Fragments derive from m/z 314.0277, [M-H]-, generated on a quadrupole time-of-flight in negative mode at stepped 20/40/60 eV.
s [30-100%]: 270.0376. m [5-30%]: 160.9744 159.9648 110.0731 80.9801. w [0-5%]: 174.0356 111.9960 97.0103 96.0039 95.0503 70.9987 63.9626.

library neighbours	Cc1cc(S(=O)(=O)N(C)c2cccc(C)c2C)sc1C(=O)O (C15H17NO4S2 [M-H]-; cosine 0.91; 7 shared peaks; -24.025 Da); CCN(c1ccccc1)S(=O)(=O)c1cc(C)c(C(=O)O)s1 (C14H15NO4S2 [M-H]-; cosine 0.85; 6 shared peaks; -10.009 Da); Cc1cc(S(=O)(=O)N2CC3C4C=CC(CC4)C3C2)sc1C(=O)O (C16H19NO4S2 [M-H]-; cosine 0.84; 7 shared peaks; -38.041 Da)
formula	C11H13N3O4S2
fragments	270.0376 C10H12N3O2S2-, 160.9744 C5H5O2S2-, 110.0731 C5H8N3-, 96.0039 C5H4S-, 80.9801 C4HS-
smiles	O=S(=O)(c1cc(C)c(C(=O)O)s1)N(C)c1ccn(C)n1
name	3-methyl-5-[methyl(1-methyl-1H-pyrazol-3-yl)sulfamoyl]thiophene-2-carboxylic acid
